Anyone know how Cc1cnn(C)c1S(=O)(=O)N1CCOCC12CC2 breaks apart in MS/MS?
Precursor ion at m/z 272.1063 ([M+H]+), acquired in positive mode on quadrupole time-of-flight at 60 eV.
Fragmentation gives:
peak_mz = 95.0612 relInt = 100 label = C5H7N2+,
peak_mz = 81.0449 relInt = 34 label = C4H5N2+,
peak_mz = 97.0770 relInt = 33 label = C5H9N2+,
peak_mz = 112.0768 relInt = 19 label = C6H10NO+,
peak_mz = 82.0653 relInt = 16 label = C5H8N+,
peak_mz = 94.0653 relInt = 15 label = C6H8N+,
peak_mz = 84.0447 relInt = 10 label = C4H6NO+,
peak_mz = 68.0501 relInt = 10 label = C4H6N+,
peak_mz = 67.0426 relInt = 8 label = C4H5N+,
peak_mz = 109.0760 relInt = 8,
peak_mz = 82.0535 relInt = 6 label = C4H6N2+,
peak_mz = 127.0333 relInt = 6,
peak_mz = 66.0351 relInt = 5 label = C4H4N+,
peak_mz = 78.0339 relInt = 5 label = C5H4N+,
peak_mz = 80.0511 relInt = 5 label = C5H6N+,
peak_mz = 84.0813 relInt = 4 label = C5H10N+
